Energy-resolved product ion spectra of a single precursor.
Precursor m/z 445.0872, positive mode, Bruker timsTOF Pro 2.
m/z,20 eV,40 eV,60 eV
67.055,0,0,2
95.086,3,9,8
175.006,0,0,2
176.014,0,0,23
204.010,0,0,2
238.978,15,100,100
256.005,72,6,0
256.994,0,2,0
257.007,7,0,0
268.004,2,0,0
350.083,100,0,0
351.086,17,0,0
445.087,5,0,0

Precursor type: [M+H]+. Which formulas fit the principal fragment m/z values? 350.083 C17H18Cl2N3O+; 256.005 C10H8Cl2N3O+. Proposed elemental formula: C18H22Cl2N4O3S. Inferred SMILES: CS(=O)(=O)NC1(CNC(=O)c2ccn(-c3ccc(Cl)c(Cl)c3)n2)CCCCC1. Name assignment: 1-(3,4-dichlorophenyl)-N-[(1-methanesulfonamidocyclohexyl)methyl]-1H-pyrazole-3-carboxamide.
